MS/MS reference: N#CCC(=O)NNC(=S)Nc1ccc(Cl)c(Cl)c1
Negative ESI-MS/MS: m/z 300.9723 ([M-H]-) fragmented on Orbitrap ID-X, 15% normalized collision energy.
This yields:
300.9716/215 = C10H7Cl2N4OS-
266.9839/999
233.9660/300 = C7H6Cl2N3S-
225.9578/24
184.9679/129
139.9923/68 = C4H2N3OS-
98.0358/369 = C3H4N3O-
